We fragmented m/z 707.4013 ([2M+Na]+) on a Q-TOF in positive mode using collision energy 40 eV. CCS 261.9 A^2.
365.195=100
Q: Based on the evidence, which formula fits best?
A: C19H26N4O2
Q: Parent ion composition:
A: C38H52N8NaO4+
